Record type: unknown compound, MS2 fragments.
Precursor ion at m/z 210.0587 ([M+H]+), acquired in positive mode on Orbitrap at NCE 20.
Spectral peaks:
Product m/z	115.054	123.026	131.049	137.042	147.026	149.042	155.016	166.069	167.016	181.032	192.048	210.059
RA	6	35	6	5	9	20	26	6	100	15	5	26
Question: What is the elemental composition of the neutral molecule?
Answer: C10H11NO2S
Question: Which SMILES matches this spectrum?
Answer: O=C(O)c1cc2c(s1)CN(C1CC1)C2
